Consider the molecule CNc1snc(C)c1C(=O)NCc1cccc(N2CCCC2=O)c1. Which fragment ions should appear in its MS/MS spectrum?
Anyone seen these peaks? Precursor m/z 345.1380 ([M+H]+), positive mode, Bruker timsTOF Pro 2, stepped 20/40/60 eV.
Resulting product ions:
74.0060	0.03
82.0287	0.08 [C4H4NO+]
84.9743	0.03
86.0058	0.12
114.0012	0.08
129.0484	0.08 [C5H9N2S+]
155.0279	1.00 [C6H7N2OS+]
157.0244	0.05
174.0916	0.09 [C11H12NO+]
345.1385	0.12 [C17H21N4O2S+]
